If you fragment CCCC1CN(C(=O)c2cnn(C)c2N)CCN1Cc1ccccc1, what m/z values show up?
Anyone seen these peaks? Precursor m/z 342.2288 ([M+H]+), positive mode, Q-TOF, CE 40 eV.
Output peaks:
# 30-100%
124.0513 [C5H6N3O+]
# 5-30%
91.0549 [C7H7+] / 219.1861 [C14H23N2+]
# 0-5%
127.1235 [C7H15N2+]
Ion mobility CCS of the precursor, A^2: 187.1
